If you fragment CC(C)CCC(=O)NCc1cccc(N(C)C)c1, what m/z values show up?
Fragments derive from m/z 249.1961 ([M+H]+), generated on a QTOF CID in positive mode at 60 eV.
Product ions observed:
peak_mz | Relative | Ion
:--- | :--- | :---
65.0390 | 63 | C5H5+
77.0389 | 257 | C6H5+
79.0546 | 161 | C6H7+
81.0706 | 46 | C6H9+
89.0385 | 32 | C7H5+
90.0466 | 39 | C7H6+
91.0548 | 660 | C7H7+
93.0578 | 999 | C6H7N+
104.0502 | 44 | C7H6N+
105.0702 | 57 | C8H9+
106.0655 | 347 | C7H8N+
108.0812 | 707 | C7H10N+
117.0583 | 62 | C8H7N+
118.0658 | 359 | C8H8N+
119.0728 | 208 | C8H9N+
120.0814 | 224 | C8H10N+
132.0813 | 96 | C9H10N+
133.0889 | 126 | C9H11N+
134.0969 | 386 | C9H12N+
135.0926 | 401 | C8H11N2+
